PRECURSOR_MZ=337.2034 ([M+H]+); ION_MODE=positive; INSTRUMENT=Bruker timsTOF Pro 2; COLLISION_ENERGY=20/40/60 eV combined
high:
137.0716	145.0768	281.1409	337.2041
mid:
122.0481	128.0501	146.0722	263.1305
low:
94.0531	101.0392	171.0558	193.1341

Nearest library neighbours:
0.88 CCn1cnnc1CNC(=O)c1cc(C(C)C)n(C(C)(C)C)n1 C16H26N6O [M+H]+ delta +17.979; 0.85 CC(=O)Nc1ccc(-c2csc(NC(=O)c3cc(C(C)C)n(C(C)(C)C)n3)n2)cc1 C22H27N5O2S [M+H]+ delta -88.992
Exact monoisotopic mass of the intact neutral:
336.1950
Formula:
C20H24N4O
Assign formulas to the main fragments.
281.1409 C16H17N4O+; 145.0768 C9H9N2+; 137.0716 C7H9N2O+
Structure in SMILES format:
CC(C)c1cc(C(=O)Nc2ccc3ccccc3n2)nn1C(C)(C)C
